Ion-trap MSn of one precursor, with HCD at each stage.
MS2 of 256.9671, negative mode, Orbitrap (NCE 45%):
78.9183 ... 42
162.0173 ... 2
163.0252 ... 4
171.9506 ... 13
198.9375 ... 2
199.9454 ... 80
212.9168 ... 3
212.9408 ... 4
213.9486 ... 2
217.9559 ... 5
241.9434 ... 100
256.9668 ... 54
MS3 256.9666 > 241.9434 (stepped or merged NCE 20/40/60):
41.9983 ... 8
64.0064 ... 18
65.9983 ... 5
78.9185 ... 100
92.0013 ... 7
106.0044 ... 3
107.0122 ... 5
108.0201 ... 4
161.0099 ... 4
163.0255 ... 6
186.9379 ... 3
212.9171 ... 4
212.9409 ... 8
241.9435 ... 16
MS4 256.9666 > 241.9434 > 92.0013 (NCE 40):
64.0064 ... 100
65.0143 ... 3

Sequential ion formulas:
C7H6BrN4O2- -(CH3)-> C6H3BrN4O2-
Q: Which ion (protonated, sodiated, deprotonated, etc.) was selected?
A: [M-H]-
Q: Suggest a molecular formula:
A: C7H7BrN4O2
Q: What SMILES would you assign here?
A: n1(C)c(=O)c2[nH]c(Br)nc2n(C)c1=O
Q: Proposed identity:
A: 8-Bromotheophylline
